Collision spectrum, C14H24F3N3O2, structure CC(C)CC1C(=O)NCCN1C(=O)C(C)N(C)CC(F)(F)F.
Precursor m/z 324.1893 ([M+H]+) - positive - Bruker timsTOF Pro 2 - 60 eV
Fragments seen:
m/z;intensidad;asignación
71.0728;7;C4H9N+
84.0805;2;C5H10N+
90.0718;11;
92.0311;3;C3H4F2N+
112.0373;2;C3H5F3N+
120.0627;2;C5H8F2N+
140.0686;100;C5H9F3N+
